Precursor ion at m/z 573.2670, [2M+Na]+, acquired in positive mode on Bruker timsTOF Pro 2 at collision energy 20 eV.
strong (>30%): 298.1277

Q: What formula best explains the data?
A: C13H17N5O2
Q: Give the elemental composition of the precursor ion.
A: C26H34N10NaO4+
Q: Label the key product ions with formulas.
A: 298.1277 C13H17N5NaO2+
Q: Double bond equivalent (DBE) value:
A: 8
